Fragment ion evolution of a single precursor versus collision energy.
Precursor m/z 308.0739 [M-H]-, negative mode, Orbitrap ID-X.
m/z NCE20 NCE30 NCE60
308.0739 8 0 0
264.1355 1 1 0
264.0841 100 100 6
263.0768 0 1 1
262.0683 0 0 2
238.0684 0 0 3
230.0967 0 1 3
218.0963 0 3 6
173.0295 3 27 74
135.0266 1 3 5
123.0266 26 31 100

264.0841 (C17H14NS-) rules the low-energy spectrum, and 123.0266 (C7H7S-) rules the high-energy one.
FRAGMENTS: 264.0841 C17H14NS-, 173.0295 C10H7NS-, 123.0266 C7H7S-
FORMULA: C18H15NO2S
SMILES: c1cc(C)ccc1SCc1nc2ccccc2cc1C(=O)O
